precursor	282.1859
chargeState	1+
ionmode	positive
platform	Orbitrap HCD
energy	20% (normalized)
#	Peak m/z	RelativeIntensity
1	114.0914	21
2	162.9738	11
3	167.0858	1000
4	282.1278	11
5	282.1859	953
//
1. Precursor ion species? [M+H]+
2. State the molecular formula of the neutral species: C19H23NO
3. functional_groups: tertiary amine, benzene ring, piperidine
4. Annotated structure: CN1CCC(OC(c2ccccc2)c2ccccc2)CC1
5. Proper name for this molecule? diphenylpyraline
